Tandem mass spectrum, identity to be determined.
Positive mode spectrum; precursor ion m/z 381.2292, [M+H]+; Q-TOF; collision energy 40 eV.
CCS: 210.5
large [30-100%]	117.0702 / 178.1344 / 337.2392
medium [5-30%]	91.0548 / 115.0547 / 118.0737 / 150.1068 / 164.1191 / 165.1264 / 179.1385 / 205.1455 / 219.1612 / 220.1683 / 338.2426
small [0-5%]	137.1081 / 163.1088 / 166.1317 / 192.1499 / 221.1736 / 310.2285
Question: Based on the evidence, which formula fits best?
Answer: C22H28N4O2
Question: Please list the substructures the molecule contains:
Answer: carboxylic acid, tertiary amine, aniline nitrogen, benzene ring, piperazine, pyrimidine
Question: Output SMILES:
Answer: CC(C)(C)c1cc(N2CCN(CC=Cc3ccccc3)CC2)nc(C(=O)O)n1
